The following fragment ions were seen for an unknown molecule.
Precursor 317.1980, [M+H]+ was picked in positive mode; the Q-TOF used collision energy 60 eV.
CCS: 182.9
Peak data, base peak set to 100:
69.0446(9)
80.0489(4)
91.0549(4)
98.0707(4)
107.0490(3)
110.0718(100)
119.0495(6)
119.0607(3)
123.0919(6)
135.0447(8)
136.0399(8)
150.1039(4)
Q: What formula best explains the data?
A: C17H24N4O2
Q: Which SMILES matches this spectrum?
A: Cc1ccc(OCc2nnc(C)n2C)c(C(=O)NCC(C)C)c1
